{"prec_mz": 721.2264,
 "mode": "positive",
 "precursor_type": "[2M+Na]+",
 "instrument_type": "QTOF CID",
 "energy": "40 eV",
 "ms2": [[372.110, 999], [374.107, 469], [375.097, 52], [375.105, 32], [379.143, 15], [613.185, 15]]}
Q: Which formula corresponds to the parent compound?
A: C17H20ClN3O3
